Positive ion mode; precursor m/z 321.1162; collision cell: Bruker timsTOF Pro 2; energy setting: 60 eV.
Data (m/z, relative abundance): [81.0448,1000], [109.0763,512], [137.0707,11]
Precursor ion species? [M+H]+. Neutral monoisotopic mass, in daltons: 320.1085. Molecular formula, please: C15H14F2N4O2. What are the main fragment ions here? 109.0763 C6H9N2+; 81.0448 C4H5N2+. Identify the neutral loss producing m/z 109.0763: C9H6F2N2O2. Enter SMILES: n1c(CC(=O)N2CC(=O)Nc3cc(F)c(F)cc32)ccn1CC. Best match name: 4-[2-(1-ethyl-1H-pyrazol-3-yl)acetyl]-6,7-difluoro-1,2,3,4-tetrahydroquinoxalin-2-one.
